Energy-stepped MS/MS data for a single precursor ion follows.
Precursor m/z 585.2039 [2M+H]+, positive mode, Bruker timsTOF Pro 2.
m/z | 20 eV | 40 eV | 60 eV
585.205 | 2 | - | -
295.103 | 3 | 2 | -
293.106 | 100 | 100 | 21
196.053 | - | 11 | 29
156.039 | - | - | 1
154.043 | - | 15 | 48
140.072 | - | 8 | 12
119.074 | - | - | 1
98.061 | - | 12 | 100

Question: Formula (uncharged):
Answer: C15H17ClN2O2
Question: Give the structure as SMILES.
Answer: O=C1CCCC(CC(=O)N2CCc3ccc(Cl)cc32)N1
